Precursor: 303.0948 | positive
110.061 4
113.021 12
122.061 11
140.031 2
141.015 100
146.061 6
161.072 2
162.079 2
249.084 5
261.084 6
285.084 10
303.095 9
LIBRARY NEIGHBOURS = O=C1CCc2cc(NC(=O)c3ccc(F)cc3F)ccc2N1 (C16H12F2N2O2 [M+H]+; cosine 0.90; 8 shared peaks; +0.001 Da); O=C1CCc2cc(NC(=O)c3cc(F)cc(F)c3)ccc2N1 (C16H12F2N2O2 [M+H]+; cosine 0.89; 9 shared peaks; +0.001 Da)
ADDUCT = [M+H]+
FORMULA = C16H12F2N2O2
FRAGMENTS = 285.084 C16H11F2N2O+, 141.015 C7H3F2O+, 113.021 C6H3F2+
GROUPS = amide, lactam, benzene ring, aryl fluoride
SMILES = O=C1CCc2ccc(NC(=O)c3ccc(F)c(F)c3)cc2N1
INSTRUMENT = Bruker timsTOF Pro 2
COLLISION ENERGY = 40 eV
CCS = 177.7
